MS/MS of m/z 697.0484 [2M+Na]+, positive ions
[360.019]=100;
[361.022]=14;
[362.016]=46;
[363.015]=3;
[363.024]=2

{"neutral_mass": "337.0288", "formula": "C14H12ClN3O3S", "instrument": "Bruker timsTOF Pro 2", "collision_energy": "20 eV", "ccs": "251.7"}
